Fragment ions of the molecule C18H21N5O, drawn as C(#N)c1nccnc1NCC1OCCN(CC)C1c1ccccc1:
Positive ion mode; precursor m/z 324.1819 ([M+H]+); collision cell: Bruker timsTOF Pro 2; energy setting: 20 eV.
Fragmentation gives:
324.183 100 C18H22N5O+
279.125 2 C16H15N4O+
237.114 3 C14H13N4+
235.098 24 C14H11N4+
204.139 78 C13H18NO+
192.139 55 C12H18NO+
133.052 19 C6H5N4+
72.082 8 C4H10N+
